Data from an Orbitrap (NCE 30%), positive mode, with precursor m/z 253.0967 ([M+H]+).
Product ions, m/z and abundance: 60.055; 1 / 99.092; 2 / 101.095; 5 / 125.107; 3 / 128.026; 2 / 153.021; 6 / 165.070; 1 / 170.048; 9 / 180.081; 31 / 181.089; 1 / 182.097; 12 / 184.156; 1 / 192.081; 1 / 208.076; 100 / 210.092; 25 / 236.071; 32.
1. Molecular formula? C15H12N2O2
2. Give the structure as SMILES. NC(=O)N1c2ccccc2CC(=O)c2ccccc21
3. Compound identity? Oxcarbazepine
